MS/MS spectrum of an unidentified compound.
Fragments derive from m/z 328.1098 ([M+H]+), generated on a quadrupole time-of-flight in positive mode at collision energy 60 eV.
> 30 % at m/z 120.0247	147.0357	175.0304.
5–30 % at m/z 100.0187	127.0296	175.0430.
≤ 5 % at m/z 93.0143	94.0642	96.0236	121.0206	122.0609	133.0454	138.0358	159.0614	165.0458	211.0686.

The [M+H]+ assignment implies a neutral mass of 328.1098 - 1.0073 = 327.1025 Da.
formula_candidates=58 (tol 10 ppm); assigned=C17H14FN3O3; error=+1.8 ppm; rdbe=12
Consistent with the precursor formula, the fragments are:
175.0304 C9H4FN2O+, loss of C8H11NO2
147.0357 C8H4FN2+, loss of C9H11NO3
127.0296 C8H3N2+, loss of C9H12FNO3
100.0187 C7H2N+, loss of C10H13FN2O3
Give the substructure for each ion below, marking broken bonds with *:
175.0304 *C(=O)c1cc2nccnc2cc1F
147.0357 *c1cc2nccnc2cc1F
127.0296 *c1cc2nccnc2cc1*
Match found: C17H14FN3O3 / O=C(c1cc2nccnc2cc1F)N1CCOC(c2ccco2)C1
WARNING: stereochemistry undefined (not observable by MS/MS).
